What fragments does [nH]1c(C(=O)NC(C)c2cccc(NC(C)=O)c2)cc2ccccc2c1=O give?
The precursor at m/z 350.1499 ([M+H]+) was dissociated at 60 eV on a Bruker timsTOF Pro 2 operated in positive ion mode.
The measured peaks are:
**intense, > 30 %** 120.081 [C8H10N+] 144.045 [C9H6NO+]
**moderate, 5–30 %** 77.039 [C6H5+] 89.039 93.058 [C6H7N+] 94.065 [C6H8N+] 103.055 [C8H7+] 118.065 [C8H8N+]
**faint, ≤ 5 %** 91.055 [C7H7+] 93.070 117.034 [C8H5O+] 119.073 [C8H9N+]
Ion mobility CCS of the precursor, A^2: 180.2
